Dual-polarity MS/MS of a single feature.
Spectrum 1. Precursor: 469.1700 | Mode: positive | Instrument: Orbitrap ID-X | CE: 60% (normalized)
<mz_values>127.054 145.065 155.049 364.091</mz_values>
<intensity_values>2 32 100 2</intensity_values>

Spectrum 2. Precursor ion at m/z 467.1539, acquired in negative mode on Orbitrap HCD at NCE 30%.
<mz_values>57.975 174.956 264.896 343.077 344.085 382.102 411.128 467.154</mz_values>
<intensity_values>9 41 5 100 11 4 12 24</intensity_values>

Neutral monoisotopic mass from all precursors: 468.1627 from 469.1700 as [M+H]+, 468.1612 from 467.1539 as [M-H]-.
FORMULA	C27H24N4O2S
FRAGMENTS	from the [M+H]+ precursor, 155.049 C11H7O+
CLASS	Naphthalenecarboxylic acids and derivatives
SMILES	O=C(Nc1ccccc1-c1cn2c(CN3CCC(O)C3)csc2n1)c1ccc2ccccc2c1
